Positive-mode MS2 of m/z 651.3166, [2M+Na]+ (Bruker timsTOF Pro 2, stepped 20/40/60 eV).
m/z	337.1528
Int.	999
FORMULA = C18H22N2O3
